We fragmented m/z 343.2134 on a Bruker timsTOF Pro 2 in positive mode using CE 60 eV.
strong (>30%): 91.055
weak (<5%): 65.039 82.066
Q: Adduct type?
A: [M+H]+
Q: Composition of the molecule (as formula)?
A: C19H26N4O2
Q: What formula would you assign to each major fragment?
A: 91.055 C7H7+
Q: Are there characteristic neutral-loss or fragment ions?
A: 91.055 = benzyl/tropylium
Q: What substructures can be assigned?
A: amide; tertiary amine; benzene ring; piperidine
Q: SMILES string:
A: CC(=O)NC(C)(C)c1noc(C2CCN(Cc3ccccc3)CC2)n1
